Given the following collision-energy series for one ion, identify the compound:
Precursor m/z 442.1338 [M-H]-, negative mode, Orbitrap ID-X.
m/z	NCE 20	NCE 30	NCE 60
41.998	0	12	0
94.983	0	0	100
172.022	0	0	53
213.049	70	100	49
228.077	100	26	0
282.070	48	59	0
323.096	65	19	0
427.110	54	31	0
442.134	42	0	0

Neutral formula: C24H21N5O2S. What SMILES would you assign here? Cc1nn(-c2ccccc2)c2sc(C(=O)Nc3c(C)n(C)n(-c4ccccc4)c3=O)cc12.
